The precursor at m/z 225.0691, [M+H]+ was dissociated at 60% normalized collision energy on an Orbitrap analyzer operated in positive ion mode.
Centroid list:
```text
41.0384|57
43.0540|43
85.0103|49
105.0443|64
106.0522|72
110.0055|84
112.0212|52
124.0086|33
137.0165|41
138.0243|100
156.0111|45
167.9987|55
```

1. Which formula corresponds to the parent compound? C10H12N2O2S
2. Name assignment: 1-methyl-3-(propan-2-yl)-1H-thieno[2,3-c]pyrazole-5-carboxylic acid
3. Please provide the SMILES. CC(C)c1nn(C)c2sc(C(=O)O)cc12
